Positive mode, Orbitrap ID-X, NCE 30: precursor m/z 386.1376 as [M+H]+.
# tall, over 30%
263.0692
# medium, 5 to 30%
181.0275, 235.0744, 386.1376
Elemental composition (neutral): C19H20ClN5O2. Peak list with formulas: 263.0692 C12H12ClN4O+, 235.0744 C11H12ClN4+, 181.0275 C7H6ClN4+. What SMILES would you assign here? COc1cccc(NC(=O)C2CCN(c3nnc4c(Cl)cccn34)CC2)c1. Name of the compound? 1-{8-CHLORO-[1,2,4]TRIAZOLO[4,3-A]PYRIDIN-3-YL}-N-(3-METHOXYPHENYL)PIPERIDINE-4-CARBOXAMIDE.
